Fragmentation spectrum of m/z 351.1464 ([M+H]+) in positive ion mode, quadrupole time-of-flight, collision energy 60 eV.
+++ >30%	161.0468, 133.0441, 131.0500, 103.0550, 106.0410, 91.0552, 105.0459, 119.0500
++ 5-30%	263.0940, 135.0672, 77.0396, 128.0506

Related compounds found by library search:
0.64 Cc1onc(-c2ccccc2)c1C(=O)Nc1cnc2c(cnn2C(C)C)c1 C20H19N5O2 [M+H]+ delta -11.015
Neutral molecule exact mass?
350.1379
Chemical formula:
C19H18N4O3
What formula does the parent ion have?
C19H19N4O3+
Label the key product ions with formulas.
263.0940 C15H11N4O+, 161.0468 C7H5N4O+, 135.0672 C6H7N4+, 131.0500 C9H7O+, 119.0500 C8H7O+, 103.0550 C8H7+, 91.0552 C7H7+, 77.0396 C6H5+
Key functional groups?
lactone; amide; benzene ring; pyridine; pyrazole
Please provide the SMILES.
c1ccc2c(c1)CC(C(=O)Nc1cnc3c(cnn3C(C)C)c1)OC2=O
